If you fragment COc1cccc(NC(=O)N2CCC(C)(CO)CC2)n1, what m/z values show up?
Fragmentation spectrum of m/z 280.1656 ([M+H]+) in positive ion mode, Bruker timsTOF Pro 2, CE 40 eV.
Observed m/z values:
70.065:5[C4H8N+] 83.086:5[C6H11+] 93.021:5[C5H3NO+] 95.086:4[C7H11+] 96.081:3[C6H10N+] 108.045:45[C6H6NO+] 112.113:12[C7H14N+] 119.025:5[C6H3N2O+] 130.124:20[C7H16NO+] 151.051:100[C7H7N2O2+]
Ion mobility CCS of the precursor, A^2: 167.8
